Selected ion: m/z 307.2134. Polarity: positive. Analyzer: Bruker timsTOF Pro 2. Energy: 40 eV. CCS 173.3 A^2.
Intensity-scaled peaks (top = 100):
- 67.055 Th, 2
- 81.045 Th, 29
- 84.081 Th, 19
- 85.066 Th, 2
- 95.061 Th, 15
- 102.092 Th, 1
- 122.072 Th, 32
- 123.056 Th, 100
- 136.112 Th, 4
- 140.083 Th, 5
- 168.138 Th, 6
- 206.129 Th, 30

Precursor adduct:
[M+H]+
What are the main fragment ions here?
206.129 C11H16N3O+; 168.138 C10H18NO+; 140.083 C6H10N3O+; 123.056 C6H7N2O+; 122.072 C6H8N3+; 95.061 C5H7N2+; 84.081 C5H10N+; 81.045 C4H5N2+
Q: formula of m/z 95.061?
C5H7N2+
Which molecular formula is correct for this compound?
C16H26N4O2
Give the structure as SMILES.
COC1CCN(C2CCCC2NC(=O)CCc2c[nH]cn2)C1
